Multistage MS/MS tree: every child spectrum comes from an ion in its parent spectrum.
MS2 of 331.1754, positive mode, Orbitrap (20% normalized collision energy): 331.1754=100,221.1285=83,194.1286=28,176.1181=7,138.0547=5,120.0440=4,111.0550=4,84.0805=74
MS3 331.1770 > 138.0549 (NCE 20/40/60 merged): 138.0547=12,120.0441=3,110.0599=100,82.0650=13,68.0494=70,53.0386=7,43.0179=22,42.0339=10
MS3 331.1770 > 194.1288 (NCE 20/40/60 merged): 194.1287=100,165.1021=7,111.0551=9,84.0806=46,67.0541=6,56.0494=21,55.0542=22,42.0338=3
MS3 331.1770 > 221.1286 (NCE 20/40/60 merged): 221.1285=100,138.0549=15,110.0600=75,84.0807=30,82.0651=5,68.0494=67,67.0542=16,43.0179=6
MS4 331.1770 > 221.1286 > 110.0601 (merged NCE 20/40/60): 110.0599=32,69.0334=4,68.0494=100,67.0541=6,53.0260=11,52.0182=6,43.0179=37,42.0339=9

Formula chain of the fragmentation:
C17H23N4O3+ -(C10H15N3O)-> C7H8NO2+
C17H23N4O3+ -(C7H7NO2)-> C10H16N3O+
C17H23N4O3+ -(C5H6N2O)-> C12H17N2O2+ -(C6H9NO)-> C6H8NO+
Ion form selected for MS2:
[M+H]+
Assigned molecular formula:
C17H22N4O3
Structure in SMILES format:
Cc1ccc(OCC2CCN(C(=O)Cc3c(C)noc3C)C2)nn1
